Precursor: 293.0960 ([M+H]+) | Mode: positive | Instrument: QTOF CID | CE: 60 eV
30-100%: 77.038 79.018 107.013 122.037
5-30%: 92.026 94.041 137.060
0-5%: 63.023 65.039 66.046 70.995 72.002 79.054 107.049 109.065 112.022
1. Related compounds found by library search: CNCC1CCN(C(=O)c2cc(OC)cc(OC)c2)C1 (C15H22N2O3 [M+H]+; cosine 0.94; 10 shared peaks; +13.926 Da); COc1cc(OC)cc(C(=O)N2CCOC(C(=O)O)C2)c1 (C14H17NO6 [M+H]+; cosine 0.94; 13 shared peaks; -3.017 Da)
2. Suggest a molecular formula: C14H16N2O3S
3. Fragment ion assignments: 122.037 C7H6O2+; 92.026 C6H4O+; 77.038 C6H5+
4. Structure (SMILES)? COc1cc(OC)cc(C(=O)NCc2nc(C)cs2)c1
